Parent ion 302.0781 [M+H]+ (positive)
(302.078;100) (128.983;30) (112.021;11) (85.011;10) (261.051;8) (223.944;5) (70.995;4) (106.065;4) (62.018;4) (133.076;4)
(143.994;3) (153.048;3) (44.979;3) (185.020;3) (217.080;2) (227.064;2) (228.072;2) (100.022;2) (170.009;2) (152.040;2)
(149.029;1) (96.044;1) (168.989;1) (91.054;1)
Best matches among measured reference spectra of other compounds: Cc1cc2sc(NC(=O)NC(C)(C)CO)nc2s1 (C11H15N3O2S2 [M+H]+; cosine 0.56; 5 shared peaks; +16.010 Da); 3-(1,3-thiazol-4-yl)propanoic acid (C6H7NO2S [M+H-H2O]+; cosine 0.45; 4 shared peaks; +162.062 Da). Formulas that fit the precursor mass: C15H15N3S2 (+0.3 ppm), C15H7N7O (-1.3 ppm), C17H10F3NO (-2.1 ppm), C10H7F4N7 (+3.0 ppm), C12H13F2N3O2S (+3.9 ppm); 21 CHNOPSFCl formulas within 5 ppm. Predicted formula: C15H15N3S2. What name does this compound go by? (2',4'-Dimethyl-[4,5']bithiazolyl-2-yl)-p-tolyl-amine. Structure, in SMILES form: Cc1ccc(Nc2nc(-c3sc(C)nc3C)cs2)cc1. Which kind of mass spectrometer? Orbitrap ID-X. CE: merged NCE 20/45/60.
